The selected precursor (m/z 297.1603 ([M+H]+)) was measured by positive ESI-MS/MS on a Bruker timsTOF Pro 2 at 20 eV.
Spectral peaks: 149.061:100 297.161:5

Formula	C18H20N2O2
Smiles	COc1ccc(C)cc1C(=O)N(Cc1ccccn1)C1CC1
